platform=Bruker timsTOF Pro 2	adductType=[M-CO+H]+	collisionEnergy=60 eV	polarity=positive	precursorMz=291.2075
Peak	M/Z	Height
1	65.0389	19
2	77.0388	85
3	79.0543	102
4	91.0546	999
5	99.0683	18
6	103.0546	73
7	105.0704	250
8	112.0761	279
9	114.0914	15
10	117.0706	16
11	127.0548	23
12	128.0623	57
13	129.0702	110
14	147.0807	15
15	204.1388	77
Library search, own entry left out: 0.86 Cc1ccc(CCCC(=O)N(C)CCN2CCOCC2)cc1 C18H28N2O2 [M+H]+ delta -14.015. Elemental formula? C18H26N2O3. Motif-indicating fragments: 91.0546 = benzyl/tropylium, 77.0388 = phenyl. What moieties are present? amide; alcohol; benzene ring; pyrrolidine. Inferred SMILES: CC(C)Cc1ccc(C(C)C(=O)N2CCC(O)(C(N)=O)C2)cc1.
